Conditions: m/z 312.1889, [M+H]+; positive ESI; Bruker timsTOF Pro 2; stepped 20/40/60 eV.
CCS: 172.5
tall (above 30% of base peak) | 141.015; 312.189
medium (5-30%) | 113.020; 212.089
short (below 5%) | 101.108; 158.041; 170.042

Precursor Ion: C16H24F2N3O+
Fragments: 212.089 C11H12F2NO+, 141.015 C7H3F2O+, 113.020 C6H3F2+, 101.108 C5H13N2+
Formula: C16H23F2N3O
Rdbe: 6
Groups: amide, tertiary amine, benzene ring, piperazine, aryl fluoride
Smiles: CC(CNC(=O)c1ccc(F)c(F)c1)CN1CCN(C)CC1
Name: 3,4-difluoro-N-[2-methyl-3-(4-methylpiperazin-1-yl)propyl]benzamide
